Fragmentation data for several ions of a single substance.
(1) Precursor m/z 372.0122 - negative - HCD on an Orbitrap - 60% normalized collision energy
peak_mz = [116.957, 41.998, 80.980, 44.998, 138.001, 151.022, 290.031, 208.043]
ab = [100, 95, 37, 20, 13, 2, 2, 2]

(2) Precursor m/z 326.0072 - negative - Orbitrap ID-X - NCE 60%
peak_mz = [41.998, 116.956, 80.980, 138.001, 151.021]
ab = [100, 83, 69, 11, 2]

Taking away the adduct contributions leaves 327.0140 from 372.0122 as [M+HCOO]-, 327.0145 from 326.0072 as [M-H]-.
From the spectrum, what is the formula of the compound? C14H14ClNO2S2. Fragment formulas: from the [M-H]- precursor, 138.001 C6H4NOS-, 116.956 C4H2ClS-, 80.980 C4HS-, 41.998 CNO-. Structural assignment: O=C(NCC1(O)CCCc2sccc21)c1ccc(Cl)s1.
